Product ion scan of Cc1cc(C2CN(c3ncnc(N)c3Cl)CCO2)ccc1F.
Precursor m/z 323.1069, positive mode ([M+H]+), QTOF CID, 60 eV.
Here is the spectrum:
MZ,norm. int.
146.026,187
144.033,302
144.019,154
143.025,321
142.018,111
135.066,207
130.017,148
127.006,916
117.009,263
115.007,175
109.064,161
100.991,999
81.045,129
Collision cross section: 178.3
